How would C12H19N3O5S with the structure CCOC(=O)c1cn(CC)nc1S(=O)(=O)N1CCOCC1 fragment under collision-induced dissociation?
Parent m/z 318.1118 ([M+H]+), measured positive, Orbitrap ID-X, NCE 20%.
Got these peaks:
**abundant, above 30% of base peak** 85.0521, 155.0272, 272.0700
**less abundant, 5-30%** 84.0443, 100.0392, 171.0223, 173.0380, 189.0328
**low abundance, below 5%** 125.0709, 208.1080, 290.0806, 318.1106
